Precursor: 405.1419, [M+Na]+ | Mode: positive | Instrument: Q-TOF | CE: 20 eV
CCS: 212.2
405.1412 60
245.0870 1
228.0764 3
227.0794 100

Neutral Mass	382.1529
Candidate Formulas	C21H22N2O5 (-0.5 ppm), C15H31N2O3PS2 (+3.4 ppm), C25H22N2S (+6.0 ppm), C14H22ClF3N6O (+8.1 ppm); 108 CHNOPSFCl formulas within 10 ppm
Formula	C21H22N2O5
Fragments	227.0794 C11H12N2NaO2+
Smiles	COc1ccc(C(CC(=O)O)NC(=O)c2ccc3c(c2)CCN3C(C)=O)cc1
